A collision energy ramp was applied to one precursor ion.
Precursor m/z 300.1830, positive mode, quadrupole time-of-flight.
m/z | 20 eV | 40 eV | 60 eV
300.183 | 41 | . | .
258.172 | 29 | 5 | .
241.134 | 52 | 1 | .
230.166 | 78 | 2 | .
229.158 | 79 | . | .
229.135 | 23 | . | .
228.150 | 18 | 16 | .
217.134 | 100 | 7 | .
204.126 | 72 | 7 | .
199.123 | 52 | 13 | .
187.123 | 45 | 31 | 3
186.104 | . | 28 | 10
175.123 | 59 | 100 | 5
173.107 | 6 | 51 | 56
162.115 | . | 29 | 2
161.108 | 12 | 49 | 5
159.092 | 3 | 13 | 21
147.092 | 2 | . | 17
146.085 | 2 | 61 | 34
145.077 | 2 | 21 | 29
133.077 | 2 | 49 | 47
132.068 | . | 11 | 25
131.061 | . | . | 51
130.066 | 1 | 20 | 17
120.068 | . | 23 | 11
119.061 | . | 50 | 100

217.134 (C13H17N2O+) dominates at low energy and 119.061 (C7H7N2+) at high energy.
- What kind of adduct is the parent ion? [M+H]+
- Determine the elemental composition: C16H21N5O
- Write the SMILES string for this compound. CC(=O)N1CC(C)CN(Cc2cnnn2C)c2ccccc21
